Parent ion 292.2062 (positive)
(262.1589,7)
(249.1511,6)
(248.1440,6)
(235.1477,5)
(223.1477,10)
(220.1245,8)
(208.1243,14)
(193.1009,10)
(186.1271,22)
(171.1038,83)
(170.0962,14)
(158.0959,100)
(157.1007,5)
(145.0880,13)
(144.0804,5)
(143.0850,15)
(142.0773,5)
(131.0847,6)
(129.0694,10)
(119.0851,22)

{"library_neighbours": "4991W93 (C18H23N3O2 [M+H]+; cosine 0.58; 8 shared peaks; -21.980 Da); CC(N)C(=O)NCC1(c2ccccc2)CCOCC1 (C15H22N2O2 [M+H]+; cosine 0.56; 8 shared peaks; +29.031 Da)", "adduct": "[M+H-H2O]+", "formula": "C21H27NO", "rdbe": "9", "groups": "alcohol; secondary amine; benzene ring; pyrrolidine", "smiles": "Cc1cc(C)cc(C(O)(c2cc(C)cc(C)c2)C2CCCN2)c1", "instrument": "Orbitrap ID-X", "collision_energy": "60% (normalized)"}
